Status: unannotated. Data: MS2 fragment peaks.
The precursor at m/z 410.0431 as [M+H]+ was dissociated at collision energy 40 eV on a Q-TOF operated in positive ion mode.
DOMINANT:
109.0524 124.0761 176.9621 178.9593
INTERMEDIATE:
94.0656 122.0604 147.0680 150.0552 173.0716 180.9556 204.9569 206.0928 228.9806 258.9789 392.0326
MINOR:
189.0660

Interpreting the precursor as [M+H]+ gives M = 410.0431 - 1.0073, i.e. 409.0358 Da.
Taking C16H13Cl2N5O4 from the 239 candidates at 10 ppm (+3.3 ppm error, RDBE 12).
Fragment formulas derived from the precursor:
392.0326 C16H12Cl2N5O3+, loss of water (H2O)
206.0928 C10H12N3O2+, loss of C6H2Cl2N2O2
176.9621 C5H3Cl2N2O+, loss of C11H11N3O3
150.0552 C8H8NO2+, loss of C8H6Cl2N4O2
124.0761 C7H10NO+, loss of C9H4Cl2N4O3
122.0604 C7H8NO+, loss of C9H6Cl2N4O3
94.0656 C6H8N+, loss of C10H6Cl2N4O4
Compound: 2-{5-[(4,5-dichloro-6-oxo-1,6-dihydropyridazin-1-yl)methyl]-1,2,4-oxadiazol-3-yl}-N-(2-methoxyphenyl)acetamide. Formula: C16H13Cl2N5O4. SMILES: N(C(=O)Cc1noc(Cn2ncc(Cl)c(Cl)c2=O)n1)c1ccccc1OC.
